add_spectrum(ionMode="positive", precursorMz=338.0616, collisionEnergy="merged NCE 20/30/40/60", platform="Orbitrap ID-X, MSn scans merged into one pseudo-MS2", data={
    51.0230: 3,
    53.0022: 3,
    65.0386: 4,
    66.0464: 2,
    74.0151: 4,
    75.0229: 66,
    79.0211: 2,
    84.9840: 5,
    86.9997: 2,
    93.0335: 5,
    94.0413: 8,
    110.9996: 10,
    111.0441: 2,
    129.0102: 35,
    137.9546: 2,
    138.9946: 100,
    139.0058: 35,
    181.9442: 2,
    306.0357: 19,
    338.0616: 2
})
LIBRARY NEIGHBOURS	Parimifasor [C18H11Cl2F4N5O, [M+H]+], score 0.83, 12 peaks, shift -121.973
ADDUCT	[M+H]+
FORMULA	C16H16ClNO3S
FRAGMENTS	306.0357 C15H13ClNO2S+; 138.9946 C7H4ClO+; 110.9996 C6H4Cl+; 75.0229 C6H3+; 74.0151 C6H2+
GROUPS	ester; amide; methoxy; benzene ring; thiophene; aryl chloride
SMILES	CCc1c(C)sc(NC(=O)c2ccc(Cl)cc2)c1C(=O)OC
